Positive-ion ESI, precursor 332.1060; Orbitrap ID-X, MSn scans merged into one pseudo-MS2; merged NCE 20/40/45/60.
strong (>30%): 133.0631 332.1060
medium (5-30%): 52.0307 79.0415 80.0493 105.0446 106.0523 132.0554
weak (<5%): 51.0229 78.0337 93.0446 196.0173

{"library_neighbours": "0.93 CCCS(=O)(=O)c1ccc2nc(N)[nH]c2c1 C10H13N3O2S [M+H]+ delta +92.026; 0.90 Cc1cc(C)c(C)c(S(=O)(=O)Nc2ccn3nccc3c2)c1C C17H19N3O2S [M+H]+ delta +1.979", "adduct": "[M+H]+", "neutral_mass": "331.0991", "formula": "C16H17N3O3S", "rdbe": "10", "groups": "sulfonamide; benzene ring; pyridine; pyrazole", "smiles": "CCOc1ccc(S(=O)(=O)Nc2ccn3nccc3c2)cc1C"}
